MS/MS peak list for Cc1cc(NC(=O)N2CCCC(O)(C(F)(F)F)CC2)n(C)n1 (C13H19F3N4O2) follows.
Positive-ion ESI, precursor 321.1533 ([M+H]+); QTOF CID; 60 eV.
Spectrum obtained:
69.0460:0.04(C3H5N2+) 83.0257:0.04 95.0612:0.05 97.0423:0.03 109.0460:0.04(C4H7F2O+) 110.0723:0.19 122.0354:0.03(C5H4N3O+) 123.0433:0.06(C7H7O2+) 127.0366:0.02(C4H6F3O+) 129.0520:0.02(C4H8F3O+) 138.0672:1.00.
